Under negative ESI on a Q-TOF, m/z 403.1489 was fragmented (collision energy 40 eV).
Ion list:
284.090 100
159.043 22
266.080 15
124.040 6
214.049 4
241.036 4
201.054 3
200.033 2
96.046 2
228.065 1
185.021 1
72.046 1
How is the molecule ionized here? [M+HCOO]-
Neutral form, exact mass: 358.1504
Fragment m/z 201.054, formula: C10H8F3O-
To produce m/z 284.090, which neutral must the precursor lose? C4H9NO3
What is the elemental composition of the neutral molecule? C17H21F3N2O3
rdbe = 7
Please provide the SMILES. OC1(CC(=O)NC)CCCN(C(=O)c2ccc(C(F)(F)F)cc2C)C1
